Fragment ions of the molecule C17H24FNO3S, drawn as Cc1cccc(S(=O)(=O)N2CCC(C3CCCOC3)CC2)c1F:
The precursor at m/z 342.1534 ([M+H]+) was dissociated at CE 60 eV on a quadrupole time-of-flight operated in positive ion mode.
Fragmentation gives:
Strong at m/z 96.081 [C6H10N+] 84.081 [C5H10N+] 109.045 [C7H6F+] 82.065 [C5H8N+] 110.097 [C7H12N+] 124.112 [C8H14N+] 126.128 [C8H16N+].
Medium at m/z 83.029 152.144 [C10H18N+] 83.073 [C5H9N+] 98.096 [C6H12N+] 70.065 [C4H8N+].
